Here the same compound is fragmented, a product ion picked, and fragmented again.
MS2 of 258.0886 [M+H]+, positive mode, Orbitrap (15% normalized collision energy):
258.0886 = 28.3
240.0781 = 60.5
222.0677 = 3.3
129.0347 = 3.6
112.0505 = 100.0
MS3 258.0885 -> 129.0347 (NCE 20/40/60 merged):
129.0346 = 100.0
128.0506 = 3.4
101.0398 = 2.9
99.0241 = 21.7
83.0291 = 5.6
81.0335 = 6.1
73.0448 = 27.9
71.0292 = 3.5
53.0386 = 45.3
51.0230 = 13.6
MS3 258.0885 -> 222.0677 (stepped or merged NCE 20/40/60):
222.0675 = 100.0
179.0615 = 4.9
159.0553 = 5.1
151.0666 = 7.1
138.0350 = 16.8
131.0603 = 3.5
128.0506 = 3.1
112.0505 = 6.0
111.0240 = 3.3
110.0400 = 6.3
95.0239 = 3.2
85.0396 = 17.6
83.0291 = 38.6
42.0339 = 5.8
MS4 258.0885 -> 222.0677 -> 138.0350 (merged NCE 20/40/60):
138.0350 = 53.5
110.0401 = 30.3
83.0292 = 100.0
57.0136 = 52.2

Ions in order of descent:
C10H13FN3O4+ -(C4H7N3O2)-> C6H6FO2+
C10H13FN3O4+ -(H4O2)-> C10H9FN3O2+
{"formula": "C10H12FN3O4", "class": "Nucleosides, nucleotides, and analogues > Nucleoside and nucleotide analogues > Cyclopentyl nucleosides", "smiles": "Nc1ccn(C2C(F)=C(CO)C(O)C2O)c(=O)n1"}
